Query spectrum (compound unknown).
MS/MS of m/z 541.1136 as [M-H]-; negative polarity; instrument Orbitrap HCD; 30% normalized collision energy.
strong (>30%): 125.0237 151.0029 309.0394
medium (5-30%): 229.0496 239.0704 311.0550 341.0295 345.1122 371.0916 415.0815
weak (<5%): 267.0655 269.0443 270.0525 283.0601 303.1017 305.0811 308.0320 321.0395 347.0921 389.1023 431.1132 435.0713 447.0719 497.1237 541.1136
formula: C30H22O10
smiles: O=C1c2c(O)cc(O)cc2OC(c2ccc(O)cc2)C1C1C(=O)c2c(O)cc(O)cc2OC1c1ccc(O)cc1
reported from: Stellera chamaejasme, Wikstroemia sikokiana, Diphysa robinioides and others
